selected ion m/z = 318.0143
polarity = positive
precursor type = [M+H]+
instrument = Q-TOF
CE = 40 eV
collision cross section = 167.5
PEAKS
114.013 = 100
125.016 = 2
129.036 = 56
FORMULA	C11H12ClN3O2S2
DIAGNOSTIC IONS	125.016 = chlorobenzyl
SMILES	CSc1c[nH]nc1NS(=O)(=O)c1cc(C)ccc1Cl
NAME	2-chloro-5-methyl-N-[4-(methylsulfanyl)-1H-pyrazol-3-yl]benzene-1-sulfonamide
